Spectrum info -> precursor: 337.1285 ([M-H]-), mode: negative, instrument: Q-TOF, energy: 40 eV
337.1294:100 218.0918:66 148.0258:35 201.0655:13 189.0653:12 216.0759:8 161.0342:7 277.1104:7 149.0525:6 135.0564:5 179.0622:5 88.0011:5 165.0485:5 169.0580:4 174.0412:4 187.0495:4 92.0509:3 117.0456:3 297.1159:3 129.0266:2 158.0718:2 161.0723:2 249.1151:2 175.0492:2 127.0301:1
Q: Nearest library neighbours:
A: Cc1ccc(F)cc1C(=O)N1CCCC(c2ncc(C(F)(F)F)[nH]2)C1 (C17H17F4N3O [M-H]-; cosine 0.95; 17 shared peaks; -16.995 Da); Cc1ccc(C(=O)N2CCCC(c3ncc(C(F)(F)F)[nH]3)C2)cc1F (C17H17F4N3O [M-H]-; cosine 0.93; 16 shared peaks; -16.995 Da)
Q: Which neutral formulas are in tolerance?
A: C16H17F3N4O (+1.0 ppm), C14H14N10O (+1.7 ppm), C12H23ClF4N2O2 (-7.8 ppm); 60 CHNOPSFCl formulas within 10 ppm
Q: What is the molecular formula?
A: C16H17F3N4O
Q: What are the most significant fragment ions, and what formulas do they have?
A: 218.0918 C9H11F3N3-; 201.0655 C9H8F3N2-; 148.0258 C5H3F3N2-
Q: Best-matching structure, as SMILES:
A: Cc1ncccc1C(=O)N1CCCC(c2ncc(C(F)(F)F)[nH]2)C1
Q: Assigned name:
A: 2-methyl-3-{3-[5-(trifluoromethyl)-1H-imidazol-2-yl]piperidine-1-carbonyl}pyridine
